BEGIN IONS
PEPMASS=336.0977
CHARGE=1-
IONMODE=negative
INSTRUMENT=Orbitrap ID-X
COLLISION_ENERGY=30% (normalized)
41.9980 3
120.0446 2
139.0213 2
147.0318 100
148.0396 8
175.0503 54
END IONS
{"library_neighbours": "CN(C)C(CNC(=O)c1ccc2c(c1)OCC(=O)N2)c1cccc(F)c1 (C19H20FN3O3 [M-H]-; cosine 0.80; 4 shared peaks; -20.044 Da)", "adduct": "[M-H]-", "candidate_formulas": "C9H21ClFN3O7 (-0.7 ppm), C12H20ClN3O6 (+2.7 ppm), C16H14F3N3O2 (+3.5 ppm), C18H15N3O4 (-3.8 ppm); 36 CHNOPSFCl formulas within 5 ppm", "formula": "C18H15N3O4", "fragments": "175.0503 C9H7N2O2-, 148.0396 C8H6NO2-, 147.0318 C8H5NO2-", "diagnostic_ions": "41.9980 = cyanate", "smiles": "CC(=O)c1cccc(NC(=O)Cn2nc(-c3ccco3)ccc2=O)c1"}
